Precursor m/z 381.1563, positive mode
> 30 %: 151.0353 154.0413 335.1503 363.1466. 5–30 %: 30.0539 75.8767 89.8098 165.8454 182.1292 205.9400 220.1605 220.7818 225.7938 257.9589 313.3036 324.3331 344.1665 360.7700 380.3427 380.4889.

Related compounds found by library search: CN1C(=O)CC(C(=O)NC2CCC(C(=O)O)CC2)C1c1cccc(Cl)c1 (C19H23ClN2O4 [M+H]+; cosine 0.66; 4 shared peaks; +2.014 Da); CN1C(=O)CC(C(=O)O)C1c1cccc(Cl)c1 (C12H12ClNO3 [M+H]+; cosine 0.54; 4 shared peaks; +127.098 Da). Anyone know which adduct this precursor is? [M+H]+. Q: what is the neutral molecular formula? C19H25ClN2O4. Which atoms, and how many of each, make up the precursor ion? C19H26ClN2O4+. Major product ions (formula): 363.1466 C19H24ClN2O3+; 335.1503 C18H24ClN2O2+; 154.0413 C8H9ClN+. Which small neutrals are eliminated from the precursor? H2O (water) to 363.1466, CH2O2 (formic acid (or H2O + CO)) to 335.1503. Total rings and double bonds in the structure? 8. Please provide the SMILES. O=C(NCC(CC)(CC)C(=O)O)C1CC(=O)N(C)C1c1cccc(Cl)c1. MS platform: Bruker timsTOF Pro 2. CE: stepped 20/40/60 eV. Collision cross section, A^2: 216.6.
